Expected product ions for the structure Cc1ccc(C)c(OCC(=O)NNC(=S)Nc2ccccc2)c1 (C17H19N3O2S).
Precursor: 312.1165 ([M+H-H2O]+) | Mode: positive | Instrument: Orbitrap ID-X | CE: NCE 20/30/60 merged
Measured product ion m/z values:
[104.0490]=5
[105.0568]=3
[118.0647]=23 = C8H8N+
[131.0600]=21 = C8H7N2+
[132.0679]=34 = C8H8N2+
[136.0212]=3 = C7H6NS+
[149.0164]=12 = C7H5N2S+
[150.0243]=9 = C7H6N2S+
[190.0431]=100 = C9H8N3S+
[191.0510]=55 = C9H9N3S+
[242.0743]=8
[312.1162]=57 = C17H18N3OS+
